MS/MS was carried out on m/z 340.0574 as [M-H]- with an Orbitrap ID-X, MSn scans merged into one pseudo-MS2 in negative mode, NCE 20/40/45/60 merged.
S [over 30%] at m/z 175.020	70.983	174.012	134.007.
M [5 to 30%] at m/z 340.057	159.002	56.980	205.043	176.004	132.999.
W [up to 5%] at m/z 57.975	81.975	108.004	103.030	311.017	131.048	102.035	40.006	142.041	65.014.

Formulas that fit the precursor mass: C17H15N3OS2 (-2.9 ppm), C12H18F2NO4PS (-4.5 ppm), C16H14ClF2NO3 (+4.8 ppm); 49 CHNOPSFCl formulas within 5 ppm. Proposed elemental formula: C17H15N3OS2. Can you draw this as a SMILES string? CCSc1ccc(C(=O)Nc2nc(-c3cccnc3)cs2)cc1.
